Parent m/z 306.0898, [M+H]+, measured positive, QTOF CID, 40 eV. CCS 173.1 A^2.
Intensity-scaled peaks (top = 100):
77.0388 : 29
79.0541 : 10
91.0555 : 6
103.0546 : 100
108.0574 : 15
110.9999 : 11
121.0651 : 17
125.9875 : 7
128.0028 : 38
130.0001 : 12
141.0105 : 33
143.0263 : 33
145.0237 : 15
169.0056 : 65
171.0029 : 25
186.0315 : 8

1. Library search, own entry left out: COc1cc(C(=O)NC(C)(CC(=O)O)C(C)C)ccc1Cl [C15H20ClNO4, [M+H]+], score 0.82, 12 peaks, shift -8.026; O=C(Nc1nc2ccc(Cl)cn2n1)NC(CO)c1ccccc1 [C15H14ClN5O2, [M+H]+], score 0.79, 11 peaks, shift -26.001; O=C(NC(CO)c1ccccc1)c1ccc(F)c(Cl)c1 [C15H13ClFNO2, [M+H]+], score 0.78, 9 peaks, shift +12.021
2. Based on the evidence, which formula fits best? C16H16ClNO3
3. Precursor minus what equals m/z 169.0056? C8H11NO
4. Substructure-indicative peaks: 91.0555 = benzyl/tropylium; 77.0388 = phenyl
5. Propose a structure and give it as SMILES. c1cccc(C(CO)NC(=O)c2ccc(Cl)c(OC)c2)c1
6. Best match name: 4-chloro-N-(2-hydroxy-1-phenylethyl)-3-methoxybenzamide
